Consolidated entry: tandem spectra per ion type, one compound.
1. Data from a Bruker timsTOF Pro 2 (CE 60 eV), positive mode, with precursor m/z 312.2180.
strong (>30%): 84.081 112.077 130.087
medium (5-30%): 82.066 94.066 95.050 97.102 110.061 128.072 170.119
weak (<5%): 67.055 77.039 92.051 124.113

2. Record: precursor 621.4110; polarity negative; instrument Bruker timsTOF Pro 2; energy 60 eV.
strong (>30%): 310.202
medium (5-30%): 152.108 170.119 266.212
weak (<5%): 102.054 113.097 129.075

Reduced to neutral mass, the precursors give 311.2107 from 312.2180 as [M+H]+; 311.2091 from 621.4110 as [2M-H]-.
1. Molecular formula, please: C17H29NO4
2. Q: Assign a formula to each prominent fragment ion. from the [M+H]+ precursor, 130.087 C6H12NO2+, 112.077 C6H10NO+, 110.061 C6H8NO+, 94.066 C6H8N+, 84.081 C5H10N+
3. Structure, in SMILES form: CCC(OC1CCCC(C)C1)C(=O)N1CCC(C(=O)O)CC1
